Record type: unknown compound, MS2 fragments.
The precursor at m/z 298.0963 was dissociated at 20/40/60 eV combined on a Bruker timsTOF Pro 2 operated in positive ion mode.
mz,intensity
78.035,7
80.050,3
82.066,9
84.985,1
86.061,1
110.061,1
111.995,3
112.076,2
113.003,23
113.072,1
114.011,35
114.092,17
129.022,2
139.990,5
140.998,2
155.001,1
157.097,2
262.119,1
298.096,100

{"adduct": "[M+H]+", "neutral_mass": "297.0880", "fragments": "114.092 C6H12NO+, 114.011 C5H5ClN+, 82.066 C5H8N+", "formula": "C13H16ClN3O3", "rdbe": "7", "groups": "amide; methoxy; pyridine; pyrrolidine; aryl chloride", "smiles": "COCC1(C(N)=O)CCCN1C(=O)c1ccncc1Cl"}
